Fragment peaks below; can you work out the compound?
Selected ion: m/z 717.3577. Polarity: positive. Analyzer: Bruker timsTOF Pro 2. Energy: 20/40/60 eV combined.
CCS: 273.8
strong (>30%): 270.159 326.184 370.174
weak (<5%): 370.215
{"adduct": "[2M+Na]+", "neutral_mass": "347.1845", "precursor_ion": "C36H50N6NaO8+", "formula": "C18H25N3O4", "rdbe": "8", "smiles": "CC(C(=O)O)C(=O)Nc1cccc(NC(=O)CN2CCCCCC2)c1", "name": "2-({3-[2-(azepan-1-yl)acetamido]phenyl}carbamoyl)-2-methylacetic acid"}
